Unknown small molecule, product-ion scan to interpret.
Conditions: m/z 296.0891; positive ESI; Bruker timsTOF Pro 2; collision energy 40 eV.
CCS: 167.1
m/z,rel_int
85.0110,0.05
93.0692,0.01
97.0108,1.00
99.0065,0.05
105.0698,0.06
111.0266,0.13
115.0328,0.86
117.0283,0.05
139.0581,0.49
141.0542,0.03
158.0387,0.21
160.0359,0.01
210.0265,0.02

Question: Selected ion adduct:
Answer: [M+H]+
Question: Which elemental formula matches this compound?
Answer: C13H17N3OS2
Question: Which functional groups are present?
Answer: amide, thiophene
Question: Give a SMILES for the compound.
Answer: C(NC(=O)c1snnc1CC)(c1cccs1)C(C)C
